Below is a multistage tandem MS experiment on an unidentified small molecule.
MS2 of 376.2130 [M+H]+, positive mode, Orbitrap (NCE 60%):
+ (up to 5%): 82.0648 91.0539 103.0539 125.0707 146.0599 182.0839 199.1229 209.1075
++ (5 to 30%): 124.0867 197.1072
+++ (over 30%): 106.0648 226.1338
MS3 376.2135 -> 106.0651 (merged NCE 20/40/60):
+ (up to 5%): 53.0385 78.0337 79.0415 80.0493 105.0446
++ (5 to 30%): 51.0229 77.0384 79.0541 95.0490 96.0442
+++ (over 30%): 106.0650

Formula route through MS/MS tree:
C22H26N5O+ -(C15H18N4O)-> C7H8N+
{"formula": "C22H25N5O", "class": "Organic acids and derivatives > Carboxylic acids and derivatives > Amino acids, peptides, and analogues", "smiles": "Cc1cc(C)nc(NC(Cc2ccccc2)C(=O)NCCc2ccncc2)n1"}
